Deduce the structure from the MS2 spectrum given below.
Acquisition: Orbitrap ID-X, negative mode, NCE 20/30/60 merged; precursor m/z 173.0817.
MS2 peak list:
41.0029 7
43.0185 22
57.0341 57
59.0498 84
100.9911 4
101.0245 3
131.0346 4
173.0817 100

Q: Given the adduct [M-H]-, what is the neutral mass? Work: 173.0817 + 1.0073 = 174.0890 Da.
A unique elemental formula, C8H14O4, is obtained at 5 ppm (-1.3 ppm; RDBE 2).
The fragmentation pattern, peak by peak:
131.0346 C5H7O4-, loss of propene (C3H6)
59.0498 C3H7O-, loss of C5H6O3
57.0341 C3H5O-, loss of C5H8O3
43.0185 C2H3O-, loss of C6H10O3
41.0029 C2HO-, loss of C6H12O3
Substructures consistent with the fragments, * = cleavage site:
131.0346 *OC1(C(=O)O)CCOC1
59.0498 *OC(C)C
57.0341 *OC(C)C
Identified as 3-(propan-2-yloxy)oxolane-3-carboxylic acid (C8H14O4); SMILES: C1(OC(C)C)(C(=O)O)CCOC1
